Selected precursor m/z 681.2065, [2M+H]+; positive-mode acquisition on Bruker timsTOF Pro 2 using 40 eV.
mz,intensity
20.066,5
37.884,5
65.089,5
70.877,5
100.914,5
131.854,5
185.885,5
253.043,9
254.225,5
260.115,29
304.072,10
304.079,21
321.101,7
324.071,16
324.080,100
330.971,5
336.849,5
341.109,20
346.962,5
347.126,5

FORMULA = C14H17FN4O3S
SMILES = CC1(F)CCN(C(=O)c2nc(S(N)(=O)=O)c3ccccn23)CC1
